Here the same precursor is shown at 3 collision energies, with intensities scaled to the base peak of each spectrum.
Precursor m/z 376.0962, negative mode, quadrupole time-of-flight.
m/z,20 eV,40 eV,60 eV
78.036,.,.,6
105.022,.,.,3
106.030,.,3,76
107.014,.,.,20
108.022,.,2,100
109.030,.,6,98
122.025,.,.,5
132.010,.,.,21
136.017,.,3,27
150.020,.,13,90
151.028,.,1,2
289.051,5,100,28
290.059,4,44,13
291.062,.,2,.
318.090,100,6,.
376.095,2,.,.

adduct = [M-H]-
formula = C19H20ClNO5
smiles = CCOc1cc(C(=O)NC(C)c2cccc(Cl)c2)ccc1OCC(=O)O
